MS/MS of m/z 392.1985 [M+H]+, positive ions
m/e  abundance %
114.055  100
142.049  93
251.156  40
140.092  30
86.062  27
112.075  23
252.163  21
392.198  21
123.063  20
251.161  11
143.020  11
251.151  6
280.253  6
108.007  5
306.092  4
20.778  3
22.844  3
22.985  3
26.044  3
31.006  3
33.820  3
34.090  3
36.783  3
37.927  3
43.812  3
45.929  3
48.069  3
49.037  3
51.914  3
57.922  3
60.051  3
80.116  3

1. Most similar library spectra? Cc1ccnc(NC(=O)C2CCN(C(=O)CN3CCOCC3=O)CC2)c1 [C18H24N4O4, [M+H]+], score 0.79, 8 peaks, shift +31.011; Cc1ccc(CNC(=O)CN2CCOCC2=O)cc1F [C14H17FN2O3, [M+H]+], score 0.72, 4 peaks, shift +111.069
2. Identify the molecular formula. C20H26FN3O4
3. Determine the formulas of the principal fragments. 251.156 C14H20FN2O+; 142.049 C6H8NO3+; 114.055 C5H8NO2+
4. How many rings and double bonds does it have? 9
5. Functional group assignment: amide; lactam; benzene ring; piperidine; morpholine; aryl fluoride
6. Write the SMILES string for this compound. C1CN(C(=O)CN2CCOCC2=O)CCC1C(=O)NCc1ccc(C)c(F)c1
7. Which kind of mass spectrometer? Bruker timsTOF Pro 2
8. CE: stepped 20/40/60 eV
9. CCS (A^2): 276.0
